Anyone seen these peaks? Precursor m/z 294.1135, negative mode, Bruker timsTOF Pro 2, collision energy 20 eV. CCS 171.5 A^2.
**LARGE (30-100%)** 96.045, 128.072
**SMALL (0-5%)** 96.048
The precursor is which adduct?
[M-H]-
Write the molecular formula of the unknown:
C15H18FNO4
Fragment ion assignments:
128.072 C6H10NO2-, 96.045 C5H6NO-
Functional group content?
carboxylic acid, amide, methoxy, benzene ring, aryl fluoride
Enter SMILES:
COC1CC(C(=O)NCC(C(=O)O)c2ccc(F)cc2)C1
